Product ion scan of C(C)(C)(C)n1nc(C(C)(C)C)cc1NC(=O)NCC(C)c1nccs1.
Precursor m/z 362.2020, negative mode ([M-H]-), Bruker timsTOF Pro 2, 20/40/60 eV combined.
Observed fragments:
138.104:100[C7H12N3-] 194.166:22[C11H20N3-] 237.172:10[C12H21N4O-] 362.203:15[C18H28N5OS-]
CCS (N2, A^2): 199.6
